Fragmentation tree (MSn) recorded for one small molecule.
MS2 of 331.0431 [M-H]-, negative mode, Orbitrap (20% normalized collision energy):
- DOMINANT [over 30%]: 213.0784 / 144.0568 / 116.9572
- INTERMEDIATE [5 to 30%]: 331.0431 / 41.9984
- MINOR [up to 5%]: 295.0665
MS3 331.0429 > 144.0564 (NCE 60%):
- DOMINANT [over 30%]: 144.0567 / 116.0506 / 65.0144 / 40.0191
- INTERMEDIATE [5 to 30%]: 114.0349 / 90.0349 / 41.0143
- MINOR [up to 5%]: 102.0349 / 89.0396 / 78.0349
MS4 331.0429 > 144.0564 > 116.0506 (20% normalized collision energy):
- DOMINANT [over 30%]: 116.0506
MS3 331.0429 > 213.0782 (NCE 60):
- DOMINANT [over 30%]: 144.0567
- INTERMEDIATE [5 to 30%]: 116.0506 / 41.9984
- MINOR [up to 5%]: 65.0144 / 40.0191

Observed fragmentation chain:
C15H12ClN4OS- -(C7H6ClNOS)-> C8H6N3- -(N2)-> C8H6N-
C15H12ClN4OS- -(C4H3ClS)-> C11H9N4O-
- Deduce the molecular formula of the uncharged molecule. C15H13ClN4OS
- Translate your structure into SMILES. O=C(NCCn1ccc(-c2ccncc2)n1)c1ccc(Cl)s1
